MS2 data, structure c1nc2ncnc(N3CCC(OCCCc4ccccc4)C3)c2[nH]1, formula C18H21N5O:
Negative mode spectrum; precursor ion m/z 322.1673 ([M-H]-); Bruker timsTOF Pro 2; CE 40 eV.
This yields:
```
117.0195 : 6 C5HN4-
118.0287 : 3
133.0681 : 6 C9H9O-
151.0630 : 2
152.0682 : 2
184.0628 : 13 C9H6N5-
186.0779 : 100 C9H8N5-
196.1116 : 2
322.1689 : 4 C18H20N5O-
```
